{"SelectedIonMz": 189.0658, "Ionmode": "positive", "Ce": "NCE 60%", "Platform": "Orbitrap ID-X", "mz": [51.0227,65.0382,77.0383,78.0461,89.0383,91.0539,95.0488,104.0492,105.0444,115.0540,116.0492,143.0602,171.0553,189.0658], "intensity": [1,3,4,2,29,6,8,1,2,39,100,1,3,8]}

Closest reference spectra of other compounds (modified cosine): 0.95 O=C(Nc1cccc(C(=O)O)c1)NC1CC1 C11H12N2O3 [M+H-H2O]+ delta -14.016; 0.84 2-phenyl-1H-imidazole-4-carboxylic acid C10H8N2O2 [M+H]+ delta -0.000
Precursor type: [M+H]+
State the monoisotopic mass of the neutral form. 188.0586
Assigned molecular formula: C10H8N2O2
Annotate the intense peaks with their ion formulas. 77.0383 C6H5+
Inferred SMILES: O=C(O)c1cc(-c2ccccc2)n[nH]1
